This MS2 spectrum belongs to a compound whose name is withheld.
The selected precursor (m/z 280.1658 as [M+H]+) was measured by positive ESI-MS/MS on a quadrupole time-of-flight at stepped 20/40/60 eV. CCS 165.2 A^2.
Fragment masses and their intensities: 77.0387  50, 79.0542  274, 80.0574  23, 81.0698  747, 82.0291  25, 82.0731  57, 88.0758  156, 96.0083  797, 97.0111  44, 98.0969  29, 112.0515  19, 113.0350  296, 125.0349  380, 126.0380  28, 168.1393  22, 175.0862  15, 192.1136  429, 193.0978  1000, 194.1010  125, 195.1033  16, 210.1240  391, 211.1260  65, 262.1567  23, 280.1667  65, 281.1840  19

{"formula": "C14H21N3O3", "smiles": "CCCC(=O)NC1(CNC(=O)c2ccon2)CCCC1", "name": "N-[(1-butanamidocyclopentyl)methyl]-1,2-oxazole-3-carboxamide"}
